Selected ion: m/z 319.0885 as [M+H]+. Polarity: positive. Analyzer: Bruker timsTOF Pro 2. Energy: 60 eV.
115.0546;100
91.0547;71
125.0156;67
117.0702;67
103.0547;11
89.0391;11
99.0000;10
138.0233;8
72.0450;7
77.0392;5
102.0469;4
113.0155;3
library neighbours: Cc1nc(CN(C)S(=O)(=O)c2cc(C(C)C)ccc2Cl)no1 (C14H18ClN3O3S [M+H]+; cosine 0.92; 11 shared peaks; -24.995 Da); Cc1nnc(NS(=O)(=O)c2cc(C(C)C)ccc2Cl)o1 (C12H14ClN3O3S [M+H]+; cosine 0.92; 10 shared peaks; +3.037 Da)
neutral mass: 318.0805
formula: C13H19ClN2O3S
smiles: N(C)(C)C(=O)CNS(=O)(=O)c1cc(C(C)C)ccc1Cl
name: 2-[2-chloro-5-(propan-2-yl)benzenesulfonamido]-N,N-dimethylacetamide
